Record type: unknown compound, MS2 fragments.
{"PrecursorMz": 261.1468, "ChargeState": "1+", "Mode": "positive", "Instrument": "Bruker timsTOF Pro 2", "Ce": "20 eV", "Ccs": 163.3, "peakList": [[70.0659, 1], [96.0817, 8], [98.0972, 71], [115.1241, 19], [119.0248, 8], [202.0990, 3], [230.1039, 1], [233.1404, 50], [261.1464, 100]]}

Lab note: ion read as [M+H]+, so M = 261.1468 - 1.0073 = 260.1395 Da.
Neutral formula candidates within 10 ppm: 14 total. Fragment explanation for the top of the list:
C9H17FN6O2 -0.7 ppm, 95%
C10H21N4O2P -2.6 ppm, 95%
C11H21ClN4O -3.3 ppm, 95%
C12H16N6O +3.7 ppm, 100%
C7H16F4N6 +8.7 ppm, 95%
Given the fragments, C12H16N6O is the most plausible formula (+3.7 ppm; RDBE 8).
Observed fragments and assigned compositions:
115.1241 C6H15N2+, loss of C6H2N4O
98.0972 C6H12N+, loss of C6H5N5O
96.0817 C6H10N+, loss of C6H7N5O
Structural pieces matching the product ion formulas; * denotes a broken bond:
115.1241 *NC1CCN(C)CC1
98.0972 *C1CCN(C)CC1
96.0817 *C1CCN(C)CC1
Everything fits N-(1-methylpiperidin-4-yl)-1H-[1,2,3]triazolo[4,5-b]pyridine-5-carboxamide, C12H16N6O, SMILES CN1CCC(NC(=O)c2ccc3[nH]nnc3n2)CC1.
